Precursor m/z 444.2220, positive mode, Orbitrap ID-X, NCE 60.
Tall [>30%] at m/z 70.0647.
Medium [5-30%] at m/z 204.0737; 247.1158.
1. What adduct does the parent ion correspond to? [M+H]+
2. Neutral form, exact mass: 443.2144
3. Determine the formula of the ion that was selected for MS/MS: C20H29F3N5O3+
4. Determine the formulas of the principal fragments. 247.1158 C10H14F3N4+, 204.0737 C8H9F3N3+, 70.0647 C4H8N+
5. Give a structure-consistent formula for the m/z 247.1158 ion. C10H14F3N4+
6. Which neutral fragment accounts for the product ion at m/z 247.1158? C10H15NO3
7. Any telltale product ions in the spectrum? 70.0647 = pyrrolinium (proline/pyrrolidine immonium)
8. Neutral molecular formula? C20H28F3N5O3
9. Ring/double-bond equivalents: 8
10. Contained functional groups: amide; aniline nitrogen; carbamate; piperazine; pyrrolidine; pyrimidine; trifluoromethyl
11. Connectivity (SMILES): Cc1nc(N2CCN(C(=O)C3CCCN3C(=O)OC(C)(C)C)CC2)cc(C(F)(F)F)n1
